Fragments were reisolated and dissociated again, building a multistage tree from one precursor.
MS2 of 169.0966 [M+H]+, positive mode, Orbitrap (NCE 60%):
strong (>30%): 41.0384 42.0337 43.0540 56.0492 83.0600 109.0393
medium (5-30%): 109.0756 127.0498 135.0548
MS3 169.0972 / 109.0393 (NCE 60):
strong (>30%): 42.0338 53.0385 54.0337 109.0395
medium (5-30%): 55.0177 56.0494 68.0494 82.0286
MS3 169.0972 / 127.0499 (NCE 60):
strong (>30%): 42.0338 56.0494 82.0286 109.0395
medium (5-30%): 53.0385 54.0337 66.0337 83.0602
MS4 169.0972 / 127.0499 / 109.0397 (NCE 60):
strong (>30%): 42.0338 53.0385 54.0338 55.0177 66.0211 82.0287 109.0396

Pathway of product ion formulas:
C8H13N2O2+, minus C3H8O gives C5H5N2O+
C8H13N2O2+, minus C3H6 gives C5H7N2O2+, minus H2O gives C5H5N2O+
Formula	C8H12N2O2
Smiles	CC(C)c1nn(C)cc1C(=O)O
